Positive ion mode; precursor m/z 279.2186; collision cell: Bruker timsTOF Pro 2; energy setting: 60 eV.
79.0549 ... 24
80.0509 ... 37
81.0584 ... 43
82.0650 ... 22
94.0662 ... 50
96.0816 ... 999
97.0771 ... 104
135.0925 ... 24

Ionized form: [M+H]+. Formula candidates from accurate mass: C12H27FN4O2 (-1.7 ppm), C15H26N4O (+2.4 ppm), C14H30O5 (+7.2 ppm), C8H23FN10 (+7.9 ppm); 7 CHNOPSFCl formulas within 10 ppm. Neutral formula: C15H26N4O. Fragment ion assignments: 97.0771 C5H9N2+, 96.0816 C6H10N+, 94.0662 C6H8N+, 81.0584 C5H7N+, 80.0509 C5H6N+. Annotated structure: CCCNC(=O)CN1CCCCC1c1nccn1CC.
